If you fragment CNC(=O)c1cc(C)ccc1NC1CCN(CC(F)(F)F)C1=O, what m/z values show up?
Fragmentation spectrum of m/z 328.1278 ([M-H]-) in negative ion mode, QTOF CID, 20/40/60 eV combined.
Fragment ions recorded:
- 86.0409 <6> = C4H5FN-
- 91.0556 <3> = C7H7-
- 106.0660 <26> = C7H8N-
- 116.0497 <7> = C8H6N-
- 131.0599 <2> = C8H7N2-
- 132.0819 <8> = C9H10N-
- 159.0716 <3>
- 163.0861 <22> = C9H11N2O-
- 163.0891 <8>
- 163.0966 <5>
- 172.0663 <3>
- 173.0732 <37>
- 189.1031 <28> = C11H13N2O-
- 288.1151 <7> = C15H15FN3O2-
- 308.1217 <100> = C15H16F2N3O2-
- 328.1254 <3> = C15H17F3N3O2-
